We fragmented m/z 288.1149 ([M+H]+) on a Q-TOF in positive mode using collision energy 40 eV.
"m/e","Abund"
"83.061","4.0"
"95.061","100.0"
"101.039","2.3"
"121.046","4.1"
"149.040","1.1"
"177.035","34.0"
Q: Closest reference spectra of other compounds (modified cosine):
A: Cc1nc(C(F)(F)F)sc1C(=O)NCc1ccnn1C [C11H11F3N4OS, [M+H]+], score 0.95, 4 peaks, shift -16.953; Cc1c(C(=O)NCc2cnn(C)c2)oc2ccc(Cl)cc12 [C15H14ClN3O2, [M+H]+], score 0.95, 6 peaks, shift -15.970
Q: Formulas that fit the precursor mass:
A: C15H14FN3O2 (+2.2 ppm), C12H18ClF4N (+4.3 ppm), C10H23ClNO4P (+8.0 ppm), C12H18FN3O2S (-9.6 ppm); 30 CHNOPSFCl formulas within 10 ppm
Q: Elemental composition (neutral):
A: C15H14FN3O2
Q: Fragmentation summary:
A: 177.035 C10H6FO2+; 121.046 C8H6F+; 83.061 C4H7N2+
Q: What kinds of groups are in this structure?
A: amide, benzene ring, furan, pyrazole, aryl fluoride
Q: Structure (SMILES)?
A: N(Cc1cnn(C)c1)C(=O)c1oc2c(F)cccc2c1C
